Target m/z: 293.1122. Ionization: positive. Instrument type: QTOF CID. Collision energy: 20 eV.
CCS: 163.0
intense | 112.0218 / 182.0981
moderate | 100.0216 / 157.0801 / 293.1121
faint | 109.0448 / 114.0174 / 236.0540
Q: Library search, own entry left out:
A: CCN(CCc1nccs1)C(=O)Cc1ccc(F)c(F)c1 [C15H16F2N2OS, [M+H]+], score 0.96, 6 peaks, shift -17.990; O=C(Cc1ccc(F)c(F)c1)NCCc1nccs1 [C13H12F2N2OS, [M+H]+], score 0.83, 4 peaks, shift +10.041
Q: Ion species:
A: [M+H]+
Q: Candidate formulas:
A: C15H17FN2OS (+1.2 ppm), C15H14F2N2O2 (+8.9 ppm), C13H21ClO5 (-9.7 ppm); 38 CHNOPSFCl formulas within 10 ppm
Q: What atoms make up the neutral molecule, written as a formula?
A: C15H17FN2OS
Q: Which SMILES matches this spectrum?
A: CCN(CCc1nccs1)C(=O)Cc1cccc(F)c1
